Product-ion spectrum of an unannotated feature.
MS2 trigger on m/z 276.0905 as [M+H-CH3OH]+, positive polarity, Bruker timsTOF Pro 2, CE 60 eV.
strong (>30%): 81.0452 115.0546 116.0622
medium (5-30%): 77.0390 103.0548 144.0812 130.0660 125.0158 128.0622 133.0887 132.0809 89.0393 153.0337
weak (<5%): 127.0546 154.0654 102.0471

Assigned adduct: [M+H-CH3OH]+. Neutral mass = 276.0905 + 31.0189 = 307.1094 Da.
Accurate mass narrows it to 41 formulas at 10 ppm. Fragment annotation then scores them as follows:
C10H15F2N5O4 +0.7 ppm, 100%
C11H19FN3O4P -0.9 ppm, 99%
C15H18ClN3O2 +2.2 ppm, 100%
C14H18N3O3P +2.8 ppm, 100%
C8H15ClFN9O +7.2 ppm, 100%
Coverage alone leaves C15H18ClN3O2 and C10H15F2N5O4 tied. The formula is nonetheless C15H18ClN3O2 (+2.2 ppm, RDBE 8).
Here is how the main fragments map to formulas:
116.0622 C9H8+, loss of C5H7ClN3O
115.0546 C9H7+, loss of C5H8ClN3O
103.0548 C8H7+, loss of C6H8ClN3O
81.0452 C4H5N2+, loss of C10H10ClNO
77.0390 C6H5+, loss of C8H10ClN3O; phenyl
Substructures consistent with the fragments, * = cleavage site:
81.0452 *Cn1cccn1
77.0390 *c1ccc(*)cc1
Answer: C15H18ClN3O2, COC(c1ccc(Cl)cc1)C(C)NC(=O)Cn1cccn1
Stereochemistry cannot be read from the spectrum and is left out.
